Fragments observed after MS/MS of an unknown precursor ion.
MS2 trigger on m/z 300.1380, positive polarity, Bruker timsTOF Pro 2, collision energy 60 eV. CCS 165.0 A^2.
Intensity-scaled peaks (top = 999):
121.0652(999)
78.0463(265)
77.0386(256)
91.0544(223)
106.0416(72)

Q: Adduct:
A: [M+H]+
Q: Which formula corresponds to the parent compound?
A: C13H21N3O3S
Q: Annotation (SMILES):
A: C1CN(Cc2ccc(OC)cc2)CCCN1S(N)(=O)=O
